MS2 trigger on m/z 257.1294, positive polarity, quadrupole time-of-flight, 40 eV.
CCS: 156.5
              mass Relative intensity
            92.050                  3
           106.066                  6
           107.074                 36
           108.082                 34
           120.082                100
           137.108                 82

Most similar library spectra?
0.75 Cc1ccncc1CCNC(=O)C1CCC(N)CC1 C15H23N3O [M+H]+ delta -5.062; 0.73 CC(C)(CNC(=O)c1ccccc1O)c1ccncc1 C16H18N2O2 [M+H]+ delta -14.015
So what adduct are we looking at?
[M+H]+
Chemical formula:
C15H16N2O2
Please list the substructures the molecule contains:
amide; phenol; benzene ring; pyridine
Structure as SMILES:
Cc1ccc(CCNC(=O)c2ccccc2O)cn1
Library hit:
2-hydroxy-N-[2-(6-methylpyridin-3-yl)ethyl]benzamide
